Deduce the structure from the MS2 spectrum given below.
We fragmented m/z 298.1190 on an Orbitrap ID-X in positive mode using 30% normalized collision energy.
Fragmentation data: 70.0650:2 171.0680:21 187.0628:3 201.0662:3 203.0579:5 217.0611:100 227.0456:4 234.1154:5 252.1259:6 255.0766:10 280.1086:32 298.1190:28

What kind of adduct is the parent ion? [M+H]+. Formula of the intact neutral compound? C16H15N3O3. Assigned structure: CN(C)C=CC(=O)c1ccnc(-c2ccc([N+](=O)[O-])cc2)c1.
